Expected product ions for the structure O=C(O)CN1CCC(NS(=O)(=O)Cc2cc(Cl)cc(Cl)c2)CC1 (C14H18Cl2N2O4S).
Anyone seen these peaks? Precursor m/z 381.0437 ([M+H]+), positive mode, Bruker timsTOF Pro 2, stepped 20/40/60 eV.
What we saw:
88.0401=5.8 = C3H6NO2+
96.0815=7.9 = C6H10N+
114.0556=3.1 = C5H8NO2+
114.0920=2.8 = C6H12NO+
123.0002=4.4 = C7H4Cl+
142.0870=30.9 = C7H12NO2+
158.9771=62.6
335.0389=5.4 = C13H17Cl2N2O2S+
381.0441=100.0 = C14H19Cl2N2O4S+
Collision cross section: 184.0
